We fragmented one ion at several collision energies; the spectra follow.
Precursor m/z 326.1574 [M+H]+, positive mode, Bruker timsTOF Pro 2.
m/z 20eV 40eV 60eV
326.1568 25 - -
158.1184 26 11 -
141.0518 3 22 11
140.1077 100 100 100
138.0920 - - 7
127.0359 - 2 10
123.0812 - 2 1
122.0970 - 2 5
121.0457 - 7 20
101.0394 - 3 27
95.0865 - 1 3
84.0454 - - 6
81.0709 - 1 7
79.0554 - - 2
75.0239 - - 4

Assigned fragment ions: 158.1184 C8H16NO2+, 141.0518 C8H7F2+, 140.1077 C8H14NO+. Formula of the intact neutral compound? C17H21F2NO3. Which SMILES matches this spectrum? O=C(O)CCC1CCCCN1C(=O)CCc1cc(F)ccc1F. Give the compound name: 3-{1-[3-(2,5-difluorophenyl)propanoyl]piperidin-2-yl}propanoic acid.
